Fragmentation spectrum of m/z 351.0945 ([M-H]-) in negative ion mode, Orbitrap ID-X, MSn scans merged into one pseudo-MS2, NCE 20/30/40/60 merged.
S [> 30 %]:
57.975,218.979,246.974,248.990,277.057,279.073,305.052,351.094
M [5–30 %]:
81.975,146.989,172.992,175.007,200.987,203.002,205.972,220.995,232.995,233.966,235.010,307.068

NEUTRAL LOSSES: C2H6O (ethanol) to 305.052
FORMULA: C15H20N4O2S2
SMILES: CCCCN1CNc2c(C(=O)OCC)sc3nc(SC)nc1c23
